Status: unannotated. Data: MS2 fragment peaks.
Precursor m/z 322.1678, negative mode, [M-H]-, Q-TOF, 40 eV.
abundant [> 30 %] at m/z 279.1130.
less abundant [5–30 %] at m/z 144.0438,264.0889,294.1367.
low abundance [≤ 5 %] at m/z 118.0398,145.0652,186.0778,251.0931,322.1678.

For [M-H]- the neutral molecule weighs 322.1678 + 1.0073 = 323.1751.
Against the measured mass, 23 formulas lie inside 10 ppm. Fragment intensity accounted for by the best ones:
C18H21N5O +1.4 ppm, 91%
C10H22F5N5O +1.9 ppm, 91%
C18H29NS2 +2.9 ppm, 91%
C10H25N7O3S +3.5 ppm, 93%
C18H21N5O or C10H25N7O3S? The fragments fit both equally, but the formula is C18H21N5O (+1.4 ppm, RDBE 11).
My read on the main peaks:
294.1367 C16H16N5O-, loss of ethylene (C2H4)
279.1130 C15H13N5O-, loss of C3H7
264.0889 C14H10N5O-, loss of C4H10
Possible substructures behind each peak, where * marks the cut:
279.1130 *C(*)(CNc1ncnc2c1cnn2C)c1ccc(OC)cc1
The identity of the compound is COc1ccc(C2(CNc3ncnc4c3cnn4C)CCC2)cc1, formula C18H21N5O.
